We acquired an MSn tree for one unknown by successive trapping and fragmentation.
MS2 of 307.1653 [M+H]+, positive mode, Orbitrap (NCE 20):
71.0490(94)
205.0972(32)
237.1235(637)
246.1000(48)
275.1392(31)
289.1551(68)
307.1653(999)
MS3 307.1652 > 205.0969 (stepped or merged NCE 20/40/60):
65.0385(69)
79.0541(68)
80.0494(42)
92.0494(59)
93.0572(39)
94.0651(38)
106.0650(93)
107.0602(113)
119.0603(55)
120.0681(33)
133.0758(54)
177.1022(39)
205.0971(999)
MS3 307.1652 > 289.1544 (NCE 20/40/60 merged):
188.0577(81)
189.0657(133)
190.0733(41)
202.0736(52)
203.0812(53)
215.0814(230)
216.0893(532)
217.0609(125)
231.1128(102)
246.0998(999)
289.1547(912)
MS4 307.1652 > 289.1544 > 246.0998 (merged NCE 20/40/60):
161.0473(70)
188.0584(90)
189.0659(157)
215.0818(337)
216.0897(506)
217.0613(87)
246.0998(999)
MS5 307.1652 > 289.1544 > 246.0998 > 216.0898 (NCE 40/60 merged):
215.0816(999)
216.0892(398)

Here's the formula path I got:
C16H23N2O4+ -(C5H10O2)-> C11H13N2O2+
C16H23N2O4+ -(H2O)-> C16H21N2O3+ -(C3H7)-> C13H14N2O3+ -(CH2O)-> C12H12N2O2+
FORMULA	C16H22N2O4
SMILES	CCCC(=O)Nc1cc(C(=O)OC)ccc1N1CCOCC1
